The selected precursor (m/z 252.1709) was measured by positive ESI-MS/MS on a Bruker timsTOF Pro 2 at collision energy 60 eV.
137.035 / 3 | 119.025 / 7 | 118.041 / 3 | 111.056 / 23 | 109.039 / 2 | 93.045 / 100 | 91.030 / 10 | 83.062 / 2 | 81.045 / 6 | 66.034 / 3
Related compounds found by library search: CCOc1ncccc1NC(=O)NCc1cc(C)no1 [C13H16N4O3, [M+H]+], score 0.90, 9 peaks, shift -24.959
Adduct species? [M+H]+
Which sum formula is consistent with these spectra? C13H21N3O2
Assign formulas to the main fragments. 137.035 C6H5N2O2+; 119.025 C6H3N2O+; 118.041 C6H4N3+; 111.056 C5H7N2O+; 93.045 C5H5N2+; 91.030 C5H3N2+; 81.045 C4H5N2+; 66.034 C4H4N+
What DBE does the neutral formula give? 5
Candidate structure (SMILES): CC(C)Oc1ncccc1NC(=O)NC(C)(C)C
